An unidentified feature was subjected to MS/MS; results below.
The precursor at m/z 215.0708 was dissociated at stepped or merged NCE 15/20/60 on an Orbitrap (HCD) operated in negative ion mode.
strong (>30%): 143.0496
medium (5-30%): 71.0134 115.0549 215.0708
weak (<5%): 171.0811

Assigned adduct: [M-H]-. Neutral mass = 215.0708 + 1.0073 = 216.0781 Da.
There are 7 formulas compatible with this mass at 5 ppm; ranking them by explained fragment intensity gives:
C13H12O3 -2.6 ppm, 100%
C7H13N4O2P +2.1 ppm, 99%
C6H9FN6O2 +4.5 ppm, 99%
C5H14ClFN4O2 -4.0 ppm, 86%
Tie-break: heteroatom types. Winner C13H12O3 (-2.6 ppm, RDBE 8); runner-up C7H13N4O2P needs more element kinds.
Candidate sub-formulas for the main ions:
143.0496 C10H7O-, loss of C3H4O2
115.0549 C9H7-, loss of C4H4O3
71.0134 C3H3O2-, loss of C10H8O
Product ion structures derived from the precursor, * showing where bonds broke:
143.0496 *Oc1ccc2ccccc2c1
71.0134 *C(C)C(=O)O
Q: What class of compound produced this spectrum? Benzene and substituted derivatives
Best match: (2S)-2-(naphthalen-2-yloxy)propanoic acid (C13H12O3), SMILES CC(Oc1ccc2ccccc2c1)C(=O)O
